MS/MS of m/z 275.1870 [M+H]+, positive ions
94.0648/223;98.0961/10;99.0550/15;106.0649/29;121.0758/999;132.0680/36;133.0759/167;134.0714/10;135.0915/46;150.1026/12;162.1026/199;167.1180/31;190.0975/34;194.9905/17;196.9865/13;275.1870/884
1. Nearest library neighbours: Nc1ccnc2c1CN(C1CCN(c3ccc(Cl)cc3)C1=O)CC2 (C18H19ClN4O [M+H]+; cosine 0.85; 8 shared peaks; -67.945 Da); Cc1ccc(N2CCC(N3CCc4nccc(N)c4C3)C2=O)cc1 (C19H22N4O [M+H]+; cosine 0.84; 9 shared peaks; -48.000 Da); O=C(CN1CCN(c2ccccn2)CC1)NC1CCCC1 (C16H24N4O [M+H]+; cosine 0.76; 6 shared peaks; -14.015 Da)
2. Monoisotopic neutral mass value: 274.1794
3. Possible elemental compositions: C15H22N4O (+1.3 ppm), C12H23FN4O2 (-2.8 ppm), C15H30S2 (+3.0 ppm); 4 CHNOPSFCl formulas within 5 ppm
4. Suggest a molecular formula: C15H22N4O
5. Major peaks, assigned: 162.1026 C9H12N3+; 121.0758 C7H9N2+; 94.0648 C6H8N+
6. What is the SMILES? Nc1ccnc2c1CN(CC(=O)NCC1CCC1)CC2
7. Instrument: Orbitrap ID-X
8. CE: merged NCE 20/45/60
